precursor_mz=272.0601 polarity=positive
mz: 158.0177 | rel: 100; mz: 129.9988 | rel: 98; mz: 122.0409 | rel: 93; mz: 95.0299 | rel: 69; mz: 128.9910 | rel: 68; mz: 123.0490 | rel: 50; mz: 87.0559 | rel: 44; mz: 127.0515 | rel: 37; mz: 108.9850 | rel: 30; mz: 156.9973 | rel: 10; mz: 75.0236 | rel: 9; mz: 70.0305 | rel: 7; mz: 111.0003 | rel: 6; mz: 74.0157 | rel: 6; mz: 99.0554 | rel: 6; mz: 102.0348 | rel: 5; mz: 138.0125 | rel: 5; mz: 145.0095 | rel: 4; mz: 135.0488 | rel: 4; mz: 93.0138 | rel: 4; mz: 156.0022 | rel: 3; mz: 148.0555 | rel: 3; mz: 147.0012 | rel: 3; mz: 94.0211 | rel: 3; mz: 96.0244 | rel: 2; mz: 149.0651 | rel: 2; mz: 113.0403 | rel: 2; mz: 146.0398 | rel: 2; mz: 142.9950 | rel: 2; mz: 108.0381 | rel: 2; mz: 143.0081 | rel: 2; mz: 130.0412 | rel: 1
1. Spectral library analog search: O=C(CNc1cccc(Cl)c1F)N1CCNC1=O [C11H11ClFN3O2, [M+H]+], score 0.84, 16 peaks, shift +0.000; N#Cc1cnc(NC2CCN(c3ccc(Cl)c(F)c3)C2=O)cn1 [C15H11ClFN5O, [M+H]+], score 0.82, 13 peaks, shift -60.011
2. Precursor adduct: [M+H]+
3. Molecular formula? C11H11ClFN3O2
4. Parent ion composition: C11H12ClFN3O2+
5. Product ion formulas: 158.0177 C7H6ClFN+; 129.9988 C6H4ClF+; 128.9910 C6H3ClF+; 127.0515 C5H7N2O2+; 123.0490 C7H6FN+; 122.0409 C7H5FN+; 95.0299 C6H4F+; 87.0559 C3H7N2O+
6. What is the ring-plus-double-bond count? 7
7. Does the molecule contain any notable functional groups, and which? amide; imide; aniline nitrogen; urea; benzene ring; aryl fluoride; aryl chloride
8. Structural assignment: c1(F)ccc(NCC(=O)N2CCNC2=O)cc1Cl
9. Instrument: Bruker timsTOF Pro 2
10. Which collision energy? 60 eV
11. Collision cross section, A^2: 159.2
